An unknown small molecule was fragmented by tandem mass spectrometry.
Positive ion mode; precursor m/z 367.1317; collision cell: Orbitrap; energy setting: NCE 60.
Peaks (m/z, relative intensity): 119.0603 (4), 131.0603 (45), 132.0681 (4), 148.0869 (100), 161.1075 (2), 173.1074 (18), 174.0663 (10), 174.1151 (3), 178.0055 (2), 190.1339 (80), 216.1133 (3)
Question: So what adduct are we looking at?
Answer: [M+H]+
Question: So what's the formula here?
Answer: C20H19ClN4O
Question: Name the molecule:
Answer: 5-CHLORO-N-[(1-PROPYL-1H-1,3-BENZODIAZOL-5-YL)METHYL]-1H-INDOLE-2-CARBOXAMIDE
Question: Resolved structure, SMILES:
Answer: O=C(NCc1ccc2c(c1)ncn2CCC)c1cc2cc(Cl)ccc2[nH]1
